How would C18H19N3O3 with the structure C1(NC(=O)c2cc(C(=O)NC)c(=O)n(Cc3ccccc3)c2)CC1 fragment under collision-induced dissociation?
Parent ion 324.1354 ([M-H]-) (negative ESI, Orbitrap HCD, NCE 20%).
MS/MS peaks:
Product m/z = 41.998,82.030,184.077,204.041,232.072,233.080,239.082,241.097,267.113,295.095,322.118,324.134
rel_int = 7,5,5,14,13,21,8,100,24,8,8,81
